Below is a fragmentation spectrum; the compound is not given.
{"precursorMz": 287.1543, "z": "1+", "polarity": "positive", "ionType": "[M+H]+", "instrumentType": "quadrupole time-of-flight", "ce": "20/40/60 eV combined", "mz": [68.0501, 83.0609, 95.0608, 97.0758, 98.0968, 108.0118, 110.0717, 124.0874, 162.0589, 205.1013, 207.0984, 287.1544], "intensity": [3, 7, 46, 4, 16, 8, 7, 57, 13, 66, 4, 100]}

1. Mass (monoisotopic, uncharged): 286.1463
2. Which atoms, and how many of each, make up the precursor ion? C12H23N4O2S+
3. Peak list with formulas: 205.1013 C8H17N2O2S+; 162.0589 C6H12NO2S+; 124.0874 C6H10N3+; 110.0717 C5H8N3+; 108.0118 C2H6NO2S+; 98.0968 C6H12N+; 95.0608 C5H7N2+; 83.0609 C4H7N2+
4. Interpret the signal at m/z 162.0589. C6H12NO2S+
5. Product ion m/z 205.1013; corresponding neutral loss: C4H6N2
6. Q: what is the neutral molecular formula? C12H22N4O2S
7. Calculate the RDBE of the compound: 4
8. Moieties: sulfonamide; piperidine; pyrazole
9. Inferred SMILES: CC1CCCN(S(=O)(=O)N(C)Cc2cnn(C)c2)C1
